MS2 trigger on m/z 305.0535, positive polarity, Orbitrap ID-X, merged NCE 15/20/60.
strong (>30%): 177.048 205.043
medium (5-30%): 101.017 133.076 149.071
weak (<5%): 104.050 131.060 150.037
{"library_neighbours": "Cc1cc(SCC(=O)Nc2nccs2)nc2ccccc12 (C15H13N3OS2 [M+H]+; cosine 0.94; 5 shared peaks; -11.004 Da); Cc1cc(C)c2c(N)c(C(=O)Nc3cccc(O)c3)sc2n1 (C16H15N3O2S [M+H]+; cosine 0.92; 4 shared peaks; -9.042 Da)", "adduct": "[M+H]+", "formula": "C13H12N4OS2", "precursor_ion": "C13H13N4OS2+", "rdbe": "10", "smiles": "Cc1cc(C)c(C#N)c(SCC(=O)Nc2nccs2)n1"}
